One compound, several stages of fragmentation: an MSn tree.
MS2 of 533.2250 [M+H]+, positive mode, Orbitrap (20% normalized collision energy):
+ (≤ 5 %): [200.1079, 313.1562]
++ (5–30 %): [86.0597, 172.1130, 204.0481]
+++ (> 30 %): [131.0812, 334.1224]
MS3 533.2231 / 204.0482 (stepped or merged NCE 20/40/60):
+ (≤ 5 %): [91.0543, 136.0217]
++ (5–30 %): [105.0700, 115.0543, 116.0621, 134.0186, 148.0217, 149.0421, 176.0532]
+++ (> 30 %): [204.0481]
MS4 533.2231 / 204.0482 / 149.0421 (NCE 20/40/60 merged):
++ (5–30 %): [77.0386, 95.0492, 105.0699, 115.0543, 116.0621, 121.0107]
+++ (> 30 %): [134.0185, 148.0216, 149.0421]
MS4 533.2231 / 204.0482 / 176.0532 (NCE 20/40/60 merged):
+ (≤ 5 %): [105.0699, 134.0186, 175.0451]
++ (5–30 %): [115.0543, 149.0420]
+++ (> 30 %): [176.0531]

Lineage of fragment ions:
C26H34FN4O5S+, minus C15H24FN3O4 gives C11H10NOS+, minus C2HNO gives C9H9S+
C26H34FN4O5S+, minus C15H24FN3O4 gives C11H10NOS+, minus CO gives C10H10NS+
- Formula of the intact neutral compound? C26H33FN4O5S
- Tentative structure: Cc1ncsc1-c1ccc(CNC(=O)C2CC(O)CN2C(=O)C(NC(=O)C2(F)CC2)C(C)(C)C)c(O)c1
